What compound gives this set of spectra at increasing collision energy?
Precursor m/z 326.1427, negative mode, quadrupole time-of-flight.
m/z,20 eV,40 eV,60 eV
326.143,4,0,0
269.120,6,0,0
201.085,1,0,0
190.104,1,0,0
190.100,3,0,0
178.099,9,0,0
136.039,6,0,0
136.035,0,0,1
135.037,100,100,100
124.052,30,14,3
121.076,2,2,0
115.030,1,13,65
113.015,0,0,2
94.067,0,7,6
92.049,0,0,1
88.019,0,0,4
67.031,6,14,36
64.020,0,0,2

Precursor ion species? [M-H]-. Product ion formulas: 135.037 C7H4FN2-, 124.052 C5H6N3O-, 115.030 C7H3N2-. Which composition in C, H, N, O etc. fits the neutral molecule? C17H18FN5O. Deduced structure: N#Cc1c(F)cccc1N1CCCC(n2ccc(C(=O)NC)n2)C1.
